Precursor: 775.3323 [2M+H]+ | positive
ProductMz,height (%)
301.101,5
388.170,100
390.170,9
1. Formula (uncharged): C20H25N3O3S
2. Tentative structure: Cc1c(NC(=O)c2cnc(C(C)(C)C)s2)cccc1C(=O)N1CCOCC1
3. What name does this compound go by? 2-tert-butyl-N-[2-methyl-3-(morpholine-4-carbonyl)phenyl]-1,3-thiazole-5-carboxamide
4. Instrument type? Bruker timsTOF Pro 2
5. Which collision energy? 40 eV
6. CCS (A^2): 289.9
